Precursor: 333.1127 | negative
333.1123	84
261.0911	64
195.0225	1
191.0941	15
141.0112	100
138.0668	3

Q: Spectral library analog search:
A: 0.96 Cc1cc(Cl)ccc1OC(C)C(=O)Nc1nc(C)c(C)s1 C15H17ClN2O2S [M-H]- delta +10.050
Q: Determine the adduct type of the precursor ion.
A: [M-H]-
Q: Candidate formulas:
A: C16H19ClN4O2 (+1.0 ppm), C11H20Cl2N8 (+3.5 ppm), C11H17ClF2N8 (-9.9 ppm); 76 CHNOPSFCl formulas within 10 ppm
Q: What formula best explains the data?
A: C16H19ClN4O2
Q: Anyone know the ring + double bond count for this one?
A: 9
Q: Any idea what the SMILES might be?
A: Cc1ccc(Cl)c(OC(C)C(=O)Nc2nnc3n2CCCC3)c1
Q: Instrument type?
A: Bruker timsTOF Pro 2
Q: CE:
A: 20 eV
Q: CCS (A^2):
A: 182.5
